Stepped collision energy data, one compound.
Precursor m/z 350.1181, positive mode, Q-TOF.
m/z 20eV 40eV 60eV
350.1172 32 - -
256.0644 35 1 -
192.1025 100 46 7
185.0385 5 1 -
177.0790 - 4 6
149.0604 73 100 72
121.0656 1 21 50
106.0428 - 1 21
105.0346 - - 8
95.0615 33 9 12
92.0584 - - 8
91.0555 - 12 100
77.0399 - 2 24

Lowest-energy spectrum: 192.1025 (C11H14NO2+) on top. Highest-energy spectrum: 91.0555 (C7H7+) on top.
{"adduct": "[M+H]+", "formula": "C16H19N3O4S", "smiles": "Cc1ccc(C(=O)NCCS(=O)(=O)Nc2ccccn2)cc1OC"}
